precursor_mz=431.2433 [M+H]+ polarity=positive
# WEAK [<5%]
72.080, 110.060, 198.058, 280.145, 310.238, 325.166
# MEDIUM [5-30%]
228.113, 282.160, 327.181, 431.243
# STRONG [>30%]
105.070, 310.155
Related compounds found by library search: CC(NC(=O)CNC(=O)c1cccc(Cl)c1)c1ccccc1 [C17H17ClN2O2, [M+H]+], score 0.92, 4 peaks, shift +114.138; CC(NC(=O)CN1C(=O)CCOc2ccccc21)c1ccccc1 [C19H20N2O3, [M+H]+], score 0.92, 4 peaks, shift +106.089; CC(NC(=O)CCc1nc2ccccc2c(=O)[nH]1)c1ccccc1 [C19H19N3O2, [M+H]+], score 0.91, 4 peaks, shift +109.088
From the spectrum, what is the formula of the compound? C26H30N4O2
Elucidated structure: CCc1ccc(Oc2nccnc2N2CCC(C(=O)NC(C)c3ccccc3)CC2)cc1
Instrument: Orbitrap ID-X
CE: 30% (normalized)
